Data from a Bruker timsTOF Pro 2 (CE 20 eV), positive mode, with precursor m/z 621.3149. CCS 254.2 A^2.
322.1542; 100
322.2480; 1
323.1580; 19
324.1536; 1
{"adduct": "[2M+Na]+", "formula": "C17H21N3O2"}
